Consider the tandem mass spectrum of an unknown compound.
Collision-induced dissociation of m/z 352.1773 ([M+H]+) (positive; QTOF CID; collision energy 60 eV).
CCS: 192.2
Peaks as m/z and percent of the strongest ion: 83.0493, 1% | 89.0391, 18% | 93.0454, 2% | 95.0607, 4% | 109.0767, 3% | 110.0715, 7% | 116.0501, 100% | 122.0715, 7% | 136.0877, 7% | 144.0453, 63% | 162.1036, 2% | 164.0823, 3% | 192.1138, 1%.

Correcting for [M+H]+, the parent compound comes out at 352.1773 - 1.0073 = 351.1700 Da.
Taking C19H21N5O2 from the 40 candidates at 10 ppm (+1.4 ppm error, RDBE 12).
Breaking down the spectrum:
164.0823 C8H10N3O+, loss of C11H12N2O
144.0453 C9H6NO+, loss of C10H16N4O
136.0877 C7H10N3+, loss of C12H12N2O2
122.0715 C6H8N3+, loss of C13H14N2O2
116.0501 C8H6N+, loss of C11H16N4O2
110.0715 C5H8N3+, loss of C14H14N2O2
95.0607 C5H7N2+, loss of C14H15N3O2
Possible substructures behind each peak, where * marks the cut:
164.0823 *COCC(*)Nc1ccnc(C)n1
144.0453 *C(=O)c1cc2ccccn2c1
136.0877 *CC(*)Nc1ccnc(C)n1
122.0715 *C(*)Nc1ccnc(C)n1
The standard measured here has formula C19H21N5O2 and structure Cc1nccc(NC2COCCC2NC(=O)c2cc3ccccn3c2)n1.
